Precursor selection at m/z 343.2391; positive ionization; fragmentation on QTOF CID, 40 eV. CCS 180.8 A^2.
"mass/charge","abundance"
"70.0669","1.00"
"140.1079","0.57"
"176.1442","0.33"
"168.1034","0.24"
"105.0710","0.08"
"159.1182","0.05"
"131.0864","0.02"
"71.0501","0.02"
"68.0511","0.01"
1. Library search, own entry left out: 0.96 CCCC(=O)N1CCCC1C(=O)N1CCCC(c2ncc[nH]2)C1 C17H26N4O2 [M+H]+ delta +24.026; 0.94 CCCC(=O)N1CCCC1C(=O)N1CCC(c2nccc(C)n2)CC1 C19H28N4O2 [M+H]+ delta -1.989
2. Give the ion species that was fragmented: [M+H]+
3. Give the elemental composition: C21H30N2O2
4. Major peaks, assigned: 176.1442 C12H18N+, 140.1079 C8H14NO+, 70.0669 C4H8N+
5. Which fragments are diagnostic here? 70.0669 = pyrrolinium (proline/pyrrolidine immonium)
6. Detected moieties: amide; benzene ring; pyrrolidine
7. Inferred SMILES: CCCC(=O)N1CCCC1C(=O)N1CCCC1Cc1ccc(C)cc1
